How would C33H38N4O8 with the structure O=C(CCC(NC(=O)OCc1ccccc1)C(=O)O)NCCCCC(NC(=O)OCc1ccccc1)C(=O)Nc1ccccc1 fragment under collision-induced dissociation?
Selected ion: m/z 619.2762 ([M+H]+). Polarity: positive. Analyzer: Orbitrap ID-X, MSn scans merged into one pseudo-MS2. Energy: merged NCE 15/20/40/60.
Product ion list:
91.0540;100.0 = C7H7+
84.0806;75.0 = C5H10N+
129.1021;9.6 = C6H13N2O+
312.2070;8.5 = C19H26N3O+
65.0384;7.2
56.0494;5.4 = C3H6N+
219.1493;4.8 = C13H19N2O+
222.1602;4.7 = C12H20N3O+
